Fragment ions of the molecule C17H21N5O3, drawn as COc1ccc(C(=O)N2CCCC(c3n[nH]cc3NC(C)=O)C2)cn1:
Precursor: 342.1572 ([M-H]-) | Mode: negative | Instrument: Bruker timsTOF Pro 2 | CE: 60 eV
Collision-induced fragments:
76.020 [16%], 82.041 [28%], 93.023 [18%], 95.049 [27%], 106.030 [7%], 108.021 [100%], 108.045 [18%], 108.056 [7%], 122.035 [16%], 122.072 [8%], 123.042 [10%], 132.056 [19%], 134.035 [12%], 136.088 [64%], 147.020 [11%], 148.052 [38%], 150.067 [9%], 163.073 [7%], 178.101 [9%], 191.094 [32%]
CCS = 182.8
